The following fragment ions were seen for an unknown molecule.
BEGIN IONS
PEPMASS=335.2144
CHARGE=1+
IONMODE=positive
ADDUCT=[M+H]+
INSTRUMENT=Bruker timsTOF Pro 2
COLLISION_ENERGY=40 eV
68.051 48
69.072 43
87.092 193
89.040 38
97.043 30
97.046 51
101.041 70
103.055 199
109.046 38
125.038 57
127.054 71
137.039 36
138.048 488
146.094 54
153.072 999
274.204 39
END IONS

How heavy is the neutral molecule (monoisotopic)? 334.2057
What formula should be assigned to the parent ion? C19H28FN2O2+
Which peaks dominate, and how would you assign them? 153.072 C9H10FO+, 138.048 C8H7FO+, 87.092 C4H11N2+
What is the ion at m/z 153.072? C9H10FO+
Proposed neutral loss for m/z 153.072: C10H18N2O
Key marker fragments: 109.046 = fluorobenzyl
Empirical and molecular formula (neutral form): C19H27FN2O2
double_bond_equivalents: 7
Groups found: amide, methoxy, secondary amine, benzene ring, pyrrolidine, aryl fluoride
Enter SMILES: C1CN(C(=O)C2CCCC2)CC1NC(C)c1ccc(F)c(OC)c1
